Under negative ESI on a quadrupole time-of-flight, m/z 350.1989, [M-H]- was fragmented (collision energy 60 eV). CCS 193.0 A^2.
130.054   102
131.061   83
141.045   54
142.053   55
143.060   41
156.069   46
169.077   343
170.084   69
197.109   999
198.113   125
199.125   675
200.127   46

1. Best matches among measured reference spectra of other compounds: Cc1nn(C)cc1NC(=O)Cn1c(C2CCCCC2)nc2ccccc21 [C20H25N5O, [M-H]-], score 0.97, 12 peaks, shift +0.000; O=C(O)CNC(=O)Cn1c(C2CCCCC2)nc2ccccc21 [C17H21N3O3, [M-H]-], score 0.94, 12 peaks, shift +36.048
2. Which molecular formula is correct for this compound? C20H25N5O
3. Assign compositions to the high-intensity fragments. 199.125 C13H15N2-, 197.109 C13H13N2-, 169.077 C11H9N2-, 156.069 C10H8N2-, 142.053 C9H6N2-, 141.045 C9H5N2-, 131.061 C8H7N2-, 130.054 C8H6N2-
4. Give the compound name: 2-(2-cyclohexyl-1H-1,3-benzodiazol-1-yl)-N-(1,5-dimethyl-1H-pyrazol-4-yl)acetamide
5. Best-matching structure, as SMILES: C1CCCCC1c1nc2ccccc2n1CC(=O)Nc1cnn(C)c1C
